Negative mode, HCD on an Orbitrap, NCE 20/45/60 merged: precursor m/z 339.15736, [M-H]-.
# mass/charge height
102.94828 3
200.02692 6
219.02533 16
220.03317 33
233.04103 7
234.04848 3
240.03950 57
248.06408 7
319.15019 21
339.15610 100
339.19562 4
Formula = C19H23F3O2
Precursor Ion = C19H22F3O2-
Fragments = 319.15019 C19H21F2O2-
Neutral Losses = FH (hydrogen fluoride) to 319.15019
Name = (E/Z)-E64FC26
Smiles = CCCCCCCCC=C1C=C(C(F)(F)F)c2cc(O)c(O)cc21
